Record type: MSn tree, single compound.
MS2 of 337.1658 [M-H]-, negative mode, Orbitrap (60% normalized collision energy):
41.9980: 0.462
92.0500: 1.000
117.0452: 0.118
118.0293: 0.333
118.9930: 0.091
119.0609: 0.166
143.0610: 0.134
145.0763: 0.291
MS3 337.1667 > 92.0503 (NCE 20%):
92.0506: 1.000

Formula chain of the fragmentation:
C19H21N4O2- -(C13H15N3O2)-> C6H6N-
FORMULA	C19H22N4O2
SMILES	CCNC(=O)c1ccc(NC(=O)N2CCCC2c2cccnc2)cc1
